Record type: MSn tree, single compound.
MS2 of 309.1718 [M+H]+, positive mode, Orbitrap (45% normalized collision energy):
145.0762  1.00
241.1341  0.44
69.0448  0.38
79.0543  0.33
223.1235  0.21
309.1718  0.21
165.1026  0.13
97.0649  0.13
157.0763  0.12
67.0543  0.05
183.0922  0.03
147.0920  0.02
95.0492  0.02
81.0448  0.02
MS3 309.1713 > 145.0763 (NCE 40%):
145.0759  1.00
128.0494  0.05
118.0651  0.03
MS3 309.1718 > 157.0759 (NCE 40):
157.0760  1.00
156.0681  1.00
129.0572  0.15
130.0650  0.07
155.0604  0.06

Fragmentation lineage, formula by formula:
C18H21N4O+ -(C9H12N2O)-> C9H9N2+
C18H21N4O+ -(C8H12N2O)-> C10H9N2+
Formula: C18H20N4O
Smiles: OC1CC(Cn2cccn2)CC1Nc1ccnc2ccccc12
Name: rac-(1R,2R)-4-[(1H-pyrazol-1-yl)methyl]-2-[(quinolin-4-yl)amino]cyclopentan-1-ol
